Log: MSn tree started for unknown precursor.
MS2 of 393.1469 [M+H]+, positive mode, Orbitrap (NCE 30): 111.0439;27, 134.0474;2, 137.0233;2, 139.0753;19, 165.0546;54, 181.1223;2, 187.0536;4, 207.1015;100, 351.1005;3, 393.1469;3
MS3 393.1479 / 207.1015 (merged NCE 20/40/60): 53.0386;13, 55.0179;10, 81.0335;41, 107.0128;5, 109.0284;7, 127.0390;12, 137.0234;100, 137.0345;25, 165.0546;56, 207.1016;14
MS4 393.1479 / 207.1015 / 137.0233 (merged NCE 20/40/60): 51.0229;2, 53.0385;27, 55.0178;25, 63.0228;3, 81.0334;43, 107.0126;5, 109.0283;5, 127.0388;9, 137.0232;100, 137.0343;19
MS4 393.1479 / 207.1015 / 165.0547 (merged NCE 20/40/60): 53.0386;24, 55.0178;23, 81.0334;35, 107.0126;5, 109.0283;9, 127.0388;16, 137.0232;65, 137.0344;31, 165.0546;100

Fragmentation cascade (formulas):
C19H25N2O5S+, minus C7H10N2O2S gives C12H15O3+, minus C3H6 gives C9H9O3+
formula	C19H24N2O5S
smiles	CCCOc1ccc(C(=O)Nc2cccc(NS(C)(=O)=O)c2)cc1OCC
